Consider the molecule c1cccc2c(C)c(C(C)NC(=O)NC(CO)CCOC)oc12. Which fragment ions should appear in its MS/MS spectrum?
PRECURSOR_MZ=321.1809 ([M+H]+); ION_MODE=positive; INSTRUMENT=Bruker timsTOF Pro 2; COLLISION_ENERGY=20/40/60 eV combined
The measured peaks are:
159.081: 1000 = C11H11O+, 146.082: 27 = C6H12NO3+, 144.058: 88 = C10H8O+, 141.071: 30 = C11H9+, 131.086: 97 = C10H11+, 131.050: 108 = C9H7O+, 129.071: 26 = C10H9+, 120.103: 139 = C5H14NO2+, 116.062: 43 = C9H8+, 115.055: 42 = C9H7+, 91.055: 118 = C7H7+
Ion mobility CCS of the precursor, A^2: 174.1
